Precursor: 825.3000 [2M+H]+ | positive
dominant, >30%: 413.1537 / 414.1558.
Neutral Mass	412.1457
Formula	C22H24N2O4S
Instrument	Bruker timsTOF Pro 2
Collision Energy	20 eV
Ccs	260.0
